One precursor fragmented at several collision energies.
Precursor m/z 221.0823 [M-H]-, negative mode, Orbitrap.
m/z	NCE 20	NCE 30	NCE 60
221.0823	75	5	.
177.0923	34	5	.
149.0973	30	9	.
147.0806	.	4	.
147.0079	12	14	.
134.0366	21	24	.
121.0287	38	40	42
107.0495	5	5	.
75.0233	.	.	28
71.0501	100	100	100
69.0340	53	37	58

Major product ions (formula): 177.0923 C11H13O2-, 149.0973 C10H13O-, 147.0079 C8H3O3-, 134.0366 C8H6O2-, 71.0501 C4H7O-, 69.0340 C4H5O-
So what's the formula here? C12H14O4
Which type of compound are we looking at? Benzenoids > Benzene and substituted derivatives
Propose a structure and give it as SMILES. CCCCOC(=O)c1ccccc1C(=O)O
So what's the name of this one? Monobutyl phthalate
